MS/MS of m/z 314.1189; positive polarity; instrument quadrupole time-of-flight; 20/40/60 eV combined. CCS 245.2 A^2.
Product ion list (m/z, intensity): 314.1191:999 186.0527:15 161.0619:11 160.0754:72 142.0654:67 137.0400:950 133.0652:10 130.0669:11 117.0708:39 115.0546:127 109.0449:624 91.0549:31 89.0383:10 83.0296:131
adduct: [M+H]+
formula: C18H16FNO3
smiles: O=C(O)c1ccc2c(c1)CCN(C(=O)c1ccc(CF)cc1)C2
name: 2-[4-(fluoromethyl)benzoyl]-1,2,3,4-tetrahydroisoquinoline-6-carboxylic acid
